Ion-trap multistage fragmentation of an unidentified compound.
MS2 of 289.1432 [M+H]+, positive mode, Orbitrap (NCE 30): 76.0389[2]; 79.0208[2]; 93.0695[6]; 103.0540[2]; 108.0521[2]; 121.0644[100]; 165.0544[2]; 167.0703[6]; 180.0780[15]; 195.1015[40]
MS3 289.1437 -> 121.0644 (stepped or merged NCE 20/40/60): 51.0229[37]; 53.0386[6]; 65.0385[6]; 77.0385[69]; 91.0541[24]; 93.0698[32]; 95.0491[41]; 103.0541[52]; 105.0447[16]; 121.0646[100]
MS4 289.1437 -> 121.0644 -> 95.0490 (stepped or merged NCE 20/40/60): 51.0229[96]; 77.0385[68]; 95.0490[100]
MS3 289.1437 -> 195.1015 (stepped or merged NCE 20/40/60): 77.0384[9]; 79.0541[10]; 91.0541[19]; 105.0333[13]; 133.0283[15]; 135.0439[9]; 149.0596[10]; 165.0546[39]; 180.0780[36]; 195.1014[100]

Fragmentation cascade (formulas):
C17H21O4+ -(C9H12O3)-> C8H9O+ -(C2H2)-> C6H7O+
C17H21O4+ -(C6H6O)-> C11H15O3+
State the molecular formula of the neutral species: C17H20O4
Assign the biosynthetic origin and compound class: Shikimates and Phenylpropanoids; Stilbenoids
Which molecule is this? Batatasin V
Structural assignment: c1(OC)c(OC)cc(CCc2ccccc2O)cc1OC
Occurrence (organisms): Empetrum nigrum, Dioscorea preussii, Dioscorea floribunda
